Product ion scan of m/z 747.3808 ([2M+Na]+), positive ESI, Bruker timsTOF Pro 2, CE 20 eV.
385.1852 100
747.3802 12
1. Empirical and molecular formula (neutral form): C18H26N4O4
